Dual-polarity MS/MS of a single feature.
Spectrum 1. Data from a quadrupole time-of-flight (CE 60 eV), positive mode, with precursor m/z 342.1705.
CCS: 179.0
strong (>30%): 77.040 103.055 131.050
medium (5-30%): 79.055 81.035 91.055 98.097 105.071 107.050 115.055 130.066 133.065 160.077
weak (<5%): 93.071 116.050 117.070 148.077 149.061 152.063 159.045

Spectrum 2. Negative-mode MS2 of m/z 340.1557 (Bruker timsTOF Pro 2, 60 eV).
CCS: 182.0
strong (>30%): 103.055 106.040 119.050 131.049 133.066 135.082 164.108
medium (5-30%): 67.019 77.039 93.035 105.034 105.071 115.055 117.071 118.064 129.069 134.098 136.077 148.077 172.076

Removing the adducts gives 341.1632 from 342.1705 as [M+H]+; 341.1630 from 340.1557 as [M-H]-.
FORMULA	C20H23NO4
FRAGMENTS	from the [M+H]+ precursor, 131.050 C9H7O+, 130.066 C9H8N+, 103.055 C8H7+, 79.055 C6H7+, 77.040 C6H5+
SMILES	O=C(O)c1ccccc1CCC(=O)N1CCCCCC1c1ccco1
